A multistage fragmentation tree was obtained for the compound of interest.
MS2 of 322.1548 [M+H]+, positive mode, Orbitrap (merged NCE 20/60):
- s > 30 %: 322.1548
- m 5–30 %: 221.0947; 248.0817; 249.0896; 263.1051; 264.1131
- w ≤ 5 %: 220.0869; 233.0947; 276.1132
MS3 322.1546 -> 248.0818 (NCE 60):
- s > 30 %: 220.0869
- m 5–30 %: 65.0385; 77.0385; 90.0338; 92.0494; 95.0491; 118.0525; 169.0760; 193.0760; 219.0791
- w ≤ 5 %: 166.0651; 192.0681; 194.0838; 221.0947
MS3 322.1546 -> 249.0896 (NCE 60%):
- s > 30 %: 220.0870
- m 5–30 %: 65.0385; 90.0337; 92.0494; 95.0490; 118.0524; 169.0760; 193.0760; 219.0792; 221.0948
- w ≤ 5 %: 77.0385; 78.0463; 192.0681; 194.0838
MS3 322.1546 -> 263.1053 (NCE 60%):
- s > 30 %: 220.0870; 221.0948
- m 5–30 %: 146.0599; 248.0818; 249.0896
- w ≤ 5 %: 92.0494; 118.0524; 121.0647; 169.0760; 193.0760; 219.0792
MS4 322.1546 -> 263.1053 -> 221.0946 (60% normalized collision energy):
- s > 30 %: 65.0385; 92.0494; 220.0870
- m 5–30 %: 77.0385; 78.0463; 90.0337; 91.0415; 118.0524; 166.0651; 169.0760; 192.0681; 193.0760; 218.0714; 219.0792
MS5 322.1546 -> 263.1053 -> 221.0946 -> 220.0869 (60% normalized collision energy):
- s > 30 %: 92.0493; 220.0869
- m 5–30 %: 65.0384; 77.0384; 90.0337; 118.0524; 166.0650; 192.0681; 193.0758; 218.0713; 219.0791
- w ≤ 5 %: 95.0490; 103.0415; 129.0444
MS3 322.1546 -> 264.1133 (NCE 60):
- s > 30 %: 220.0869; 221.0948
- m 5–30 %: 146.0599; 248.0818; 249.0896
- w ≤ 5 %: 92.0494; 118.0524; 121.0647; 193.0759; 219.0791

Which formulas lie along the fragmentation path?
C19H20N3O2+ -(C4H10O)-> C15H10N3O+
C19H20N3O2+ -(C4H9O)-> C15H11N3O+
C19H20N3O2+ -(C3H7O)-> C16H13N3O+ -(C2H2O)-> C14H11N3+ -(H)-> C14H10N3+
C19H20N3O2+ -(C3H6O)-> C16H14N3O+
Neutral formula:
C19H19N3O2
Structure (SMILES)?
COc1ccc(-c2cn3c4ccccc4nc3n2CCCO)cc1
